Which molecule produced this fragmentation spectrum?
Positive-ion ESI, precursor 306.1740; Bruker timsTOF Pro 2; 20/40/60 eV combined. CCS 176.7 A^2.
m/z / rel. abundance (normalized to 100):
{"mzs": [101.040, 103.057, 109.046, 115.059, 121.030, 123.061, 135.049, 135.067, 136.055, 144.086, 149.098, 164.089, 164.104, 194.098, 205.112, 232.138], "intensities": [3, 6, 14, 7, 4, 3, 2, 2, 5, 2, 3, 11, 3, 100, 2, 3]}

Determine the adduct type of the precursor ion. [M+H]+. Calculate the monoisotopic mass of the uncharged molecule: 305.1652. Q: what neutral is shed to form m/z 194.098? C4H8N4. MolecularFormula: C15H20FN5O. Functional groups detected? tertiary amine; benzene ring; morpholine; aryl fluoride. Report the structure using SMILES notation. CCCn1nnnc1CN1CCOC(c2ccc(F)cc2)C1.
